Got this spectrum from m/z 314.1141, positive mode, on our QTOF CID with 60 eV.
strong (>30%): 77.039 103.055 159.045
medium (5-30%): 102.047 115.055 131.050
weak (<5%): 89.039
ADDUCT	[M+H]+
FORMULA	C16H15N3O4
FRAGMENTS	159.045 C10H7O2+; 103.055 C8H7+; 77.039 C6H5+
SMILES	Cc1c(C(=O)N2CCOCC2c2ncon2)oc2ccccc12
